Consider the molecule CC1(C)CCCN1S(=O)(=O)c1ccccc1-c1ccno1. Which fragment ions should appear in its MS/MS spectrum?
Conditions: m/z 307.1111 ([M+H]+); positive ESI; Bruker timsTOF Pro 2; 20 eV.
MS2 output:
mass/charge = 83.0861 153.0011 208.0072 225.0337 237.0337 307.1119
Int. = 70 2 24 100 31 35
CCS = 157.9
